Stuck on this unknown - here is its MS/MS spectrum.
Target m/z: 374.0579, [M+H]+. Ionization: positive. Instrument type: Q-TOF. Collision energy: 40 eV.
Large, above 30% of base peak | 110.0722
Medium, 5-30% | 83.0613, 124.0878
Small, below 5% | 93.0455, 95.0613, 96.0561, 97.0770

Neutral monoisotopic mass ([M+H]+): 374.0579 - 1.0073 = 373.0506 Da
159 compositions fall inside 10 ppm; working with C14H16ClN3O5S (+1.9 ppm; RDBE 8).
MS2 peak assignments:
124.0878 C6H10N3+, loss of C8H7ClO5S
110.0722 C5H8N3+, loss of C9H9ClO5S
83.0613 C4H7N2+, loss of C10H10ClNO5S
Annotated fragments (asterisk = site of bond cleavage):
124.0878 *N(CC)c1cnn(C)c1
83.0613 *c1cnn(C)c1
Assigned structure CCN(c1cnn(C)c1)S(=O)(=O)c1ccc(OCC(=O)O)c(Cl)c1; molecular formula C14H16ClN3O5S.
